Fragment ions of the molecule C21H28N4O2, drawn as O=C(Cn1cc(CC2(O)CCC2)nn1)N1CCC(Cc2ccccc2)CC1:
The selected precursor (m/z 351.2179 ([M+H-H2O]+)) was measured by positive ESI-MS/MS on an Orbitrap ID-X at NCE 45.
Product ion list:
44.0496:10 56.0496:31 70.0653:19 82.0654:41 84.0810:34 91.0546:53 93.0703:11 120.0813:51 129.0703:18 174.1287:100 188.1444:66 240.0444:22
